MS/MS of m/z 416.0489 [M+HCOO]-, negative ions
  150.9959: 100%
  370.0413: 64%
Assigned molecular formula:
C16H13N5O2S2
What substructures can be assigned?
amide, thiophene, pyrazole
SMILES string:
Cn1nccc1C(=O)NCc1ccc(-c2nc(-c3cccs3)no2)s1
Which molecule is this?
1-METHYL-N-({5-[3-(THIOPHEN-2-YL)-1,2,4-OXADIAZOL-5-YL]THIOPHEN-2-YL}METHYL)-1H-PYRAZOLE-5-CARBOXAMIDE
Instrument:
Orbitrap ID-X
Collision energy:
NCE 20
